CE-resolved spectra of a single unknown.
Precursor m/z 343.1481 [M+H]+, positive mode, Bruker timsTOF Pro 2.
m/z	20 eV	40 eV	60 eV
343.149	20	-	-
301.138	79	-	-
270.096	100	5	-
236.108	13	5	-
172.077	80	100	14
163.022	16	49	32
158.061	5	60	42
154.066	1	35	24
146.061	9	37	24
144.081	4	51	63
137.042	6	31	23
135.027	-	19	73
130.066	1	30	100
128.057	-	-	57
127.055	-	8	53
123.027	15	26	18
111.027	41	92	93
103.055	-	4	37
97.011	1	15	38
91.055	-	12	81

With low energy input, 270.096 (C16H16NOS+) is the prominent product ion; with high energy input, 130.066 (C9H8N+) is.
- Based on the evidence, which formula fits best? C19H22N2O2S
- Which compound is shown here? N-{3-[(N-methylacetamido)methyl]phenyl}-2-(5-methylthiophen-2-yl)cyclopropane-1-carboxamide
- Output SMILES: CC(=O)N(C)Cc1cccc(NC(=O)C2CC2c2ccc(C)s2)c1
